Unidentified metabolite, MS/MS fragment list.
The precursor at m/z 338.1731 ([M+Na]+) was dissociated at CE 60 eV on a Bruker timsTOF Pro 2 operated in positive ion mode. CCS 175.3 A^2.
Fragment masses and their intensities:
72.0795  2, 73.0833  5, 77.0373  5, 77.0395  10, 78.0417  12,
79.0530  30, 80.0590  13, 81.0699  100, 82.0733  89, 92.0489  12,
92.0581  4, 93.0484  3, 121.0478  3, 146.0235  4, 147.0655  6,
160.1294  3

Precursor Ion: C19H25NNaO3+
Formula: C19H25NO3
Rdbe: 8
Smiles: C1(C)CC1C(=O)N1CCCC1(Cc1ccccc1)C(=O)OCC
